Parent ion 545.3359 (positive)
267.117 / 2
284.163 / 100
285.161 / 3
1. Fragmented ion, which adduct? [2M+Na]+
2. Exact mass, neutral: 261.1729
3. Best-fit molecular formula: C16H23NO2
4. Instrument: Bruker timsTOF Pro 2
5. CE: 40 eV
6. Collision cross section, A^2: 233.3
